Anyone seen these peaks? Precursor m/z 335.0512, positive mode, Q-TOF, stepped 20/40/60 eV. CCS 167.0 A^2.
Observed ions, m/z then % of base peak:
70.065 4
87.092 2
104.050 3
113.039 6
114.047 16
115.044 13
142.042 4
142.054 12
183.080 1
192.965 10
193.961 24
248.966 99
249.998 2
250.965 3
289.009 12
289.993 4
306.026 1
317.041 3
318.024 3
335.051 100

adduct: [M+H]+
formula: C14H15BrN4O
precursor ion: C14H16BrN4O+
name: (3R)-1-(4-bromo-3-phenyl-1H-pyrazole-5-carbonyl)pyrrolidin-3-amine
smiles: NC1CCN(C(=O)c2[nH]nc(-c3ccccc3)c2Br)C1
